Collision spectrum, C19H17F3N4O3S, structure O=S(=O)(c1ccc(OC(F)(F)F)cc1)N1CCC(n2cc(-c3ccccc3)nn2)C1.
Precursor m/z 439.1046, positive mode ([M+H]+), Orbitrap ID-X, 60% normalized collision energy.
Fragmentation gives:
189.027 (100), 123.035 (38), 113.039 (20), 179.031 (19), 91.054 (17), 224.983 (17), 146.071 (13), 68.049 (10)
